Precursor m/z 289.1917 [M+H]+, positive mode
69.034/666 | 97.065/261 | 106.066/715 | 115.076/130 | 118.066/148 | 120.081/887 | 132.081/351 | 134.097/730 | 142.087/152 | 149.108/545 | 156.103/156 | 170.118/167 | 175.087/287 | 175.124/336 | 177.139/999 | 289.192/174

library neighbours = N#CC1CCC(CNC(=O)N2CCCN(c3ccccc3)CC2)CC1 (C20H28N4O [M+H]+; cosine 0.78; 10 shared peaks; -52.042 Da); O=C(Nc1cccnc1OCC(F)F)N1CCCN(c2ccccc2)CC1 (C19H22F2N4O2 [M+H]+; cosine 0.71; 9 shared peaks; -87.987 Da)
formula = C17H24N2O2
fragments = 177.139 C11H17N2+, 134.097 C9H12N+, 120.081 C8H10N+
groups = amide, aniline nitrogen, benzene ring
smiles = O=C(CC1CCOC1)N1CCCN(c2ccccc2)CC1
instrument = Bruker timsTOF Pro 2
collision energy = 40 eV
ccs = 162.9
